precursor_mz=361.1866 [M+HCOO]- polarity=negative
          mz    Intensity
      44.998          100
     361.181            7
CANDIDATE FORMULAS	C10H21FN10O (0.0 ppm), C16H28O6 (-0.6 ppm), C12H25ClN8 (-2.1 ppm), C15H23F3N4 (+2.9 ppm), C13H20N10 (+3.7 ppm); 11 CHNOPSFCl formulas within 5 ppm
FORMULA	C16H28O6
PRECURSOR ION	C17H29O8-
FRAGMENTS	44.998 CHO2-
SMILES	CC(C)=CCCC(C)=CCOC1OC(CO)C(O)C(O)C1O
NAME	Geranyl beta-D-glucopyranoside
REPORTED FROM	Zingiber officinale
INSTRUMENT	Orbitrap ID-X
COLLISION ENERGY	NCE 15
